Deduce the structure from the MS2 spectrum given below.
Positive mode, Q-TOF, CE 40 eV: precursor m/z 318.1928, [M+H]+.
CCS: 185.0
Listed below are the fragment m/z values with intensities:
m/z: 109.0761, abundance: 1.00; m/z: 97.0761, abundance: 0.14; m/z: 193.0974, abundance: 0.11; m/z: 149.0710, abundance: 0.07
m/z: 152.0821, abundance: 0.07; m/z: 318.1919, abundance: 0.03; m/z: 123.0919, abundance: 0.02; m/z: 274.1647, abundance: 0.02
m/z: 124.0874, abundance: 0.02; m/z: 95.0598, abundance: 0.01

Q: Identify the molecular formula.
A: C16H23N5O2
Q: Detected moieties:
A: amide; imidazole; pyrazole
Q: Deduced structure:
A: Cc1ncc(CNC(=O)c2nn(C)c3c2CC(C)OC3C)n1C
